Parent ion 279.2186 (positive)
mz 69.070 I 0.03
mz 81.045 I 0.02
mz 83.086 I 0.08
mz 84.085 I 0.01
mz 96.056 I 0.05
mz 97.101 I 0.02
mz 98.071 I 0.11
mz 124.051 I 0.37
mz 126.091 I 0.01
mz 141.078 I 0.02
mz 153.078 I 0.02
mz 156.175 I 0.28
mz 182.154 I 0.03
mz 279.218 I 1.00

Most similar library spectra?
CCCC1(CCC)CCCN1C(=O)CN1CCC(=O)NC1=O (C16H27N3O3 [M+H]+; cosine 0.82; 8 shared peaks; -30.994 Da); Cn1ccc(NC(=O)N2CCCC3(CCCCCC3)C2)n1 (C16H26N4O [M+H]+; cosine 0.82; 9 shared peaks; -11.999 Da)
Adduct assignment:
[M+H]+
exact_mass_neutral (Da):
278.2107
Which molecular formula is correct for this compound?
C15H26N4O
Give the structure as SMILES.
CC(C)CC1CCCCCN1C(=O)Nc1ccn(C)n1
MS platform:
Bruker timsTOF Pro 2
CE:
stepped 20/40/60 eV
CCS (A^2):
169.0
